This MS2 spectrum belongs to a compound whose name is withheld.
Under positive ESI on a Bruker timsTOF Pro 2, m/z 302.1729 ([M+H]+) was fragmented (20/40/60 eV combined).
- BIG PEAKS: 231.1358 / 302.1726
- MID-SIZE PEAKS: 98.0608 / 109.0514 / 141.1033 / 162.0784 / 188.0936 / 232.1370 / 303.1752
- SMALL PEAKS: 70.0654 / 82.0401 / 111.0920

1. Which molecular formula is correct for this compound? C14H19N7O
2. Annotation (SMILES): CN1CCC(N2CCN(c3cncc4ncnn34)CC2)C1=O
